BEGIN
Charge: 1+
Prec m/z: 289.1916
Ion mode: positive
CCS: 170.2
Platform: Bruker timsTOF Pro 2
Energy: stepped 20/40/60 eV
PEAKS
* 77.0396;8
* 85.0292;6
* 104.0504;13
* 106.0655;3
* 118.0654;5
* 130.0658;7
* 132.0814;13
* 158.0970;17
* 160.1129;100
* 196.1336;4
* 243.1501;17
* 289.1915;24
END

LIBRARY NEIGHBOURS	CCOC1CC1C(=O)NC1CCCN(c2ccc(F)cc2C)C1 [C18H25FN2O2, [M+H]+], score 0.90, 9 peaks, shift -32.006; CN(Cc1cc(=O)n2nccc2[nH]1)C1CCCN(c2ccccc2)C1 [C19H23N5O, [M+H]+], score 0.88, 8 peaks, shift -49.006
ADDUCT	[M+H]+
NEUTRAL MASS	288.1838
FORMULA	C17H24N2O2
FRAGMENTS	243.1501 C15H19N2O+; 160.1129 C11H14N+; 158.0970 C11H12N+; 132.0814 C9H10N+; 130.0658 C9H8N+; 104.0504 C7H6N+; 85.0292 C4H5O2+; 77.0396 C6H5+
NAME	2-ethoxy-N-(1-phenylpiperidin-3-yl)cyclopropane-1-carboxamide
SMILES	C1(C(=O)NC2CCCN(c3ccccc3)C2)CC1OCC
